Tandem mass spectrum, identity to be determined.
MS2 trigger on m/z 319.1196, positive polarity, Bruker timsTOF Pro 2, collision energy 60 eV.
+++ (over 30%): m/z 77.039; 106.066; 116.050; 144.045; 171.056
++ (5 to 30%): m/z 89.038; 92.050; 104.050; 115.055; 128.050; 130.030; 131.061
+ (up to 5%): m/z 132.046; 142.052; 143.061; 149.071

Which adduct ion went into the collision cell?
[M+H]+
Which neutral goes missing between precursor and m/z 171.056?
C8H8N2O
Which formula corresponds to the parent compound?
C18H14N4O2
Predicted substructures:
amide; lactam; benzene ring; pyrazole
Please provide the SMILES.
O=C1NCc2ccc(NC(=O)c3c[nH]nc3-c3ccccc3)cc21
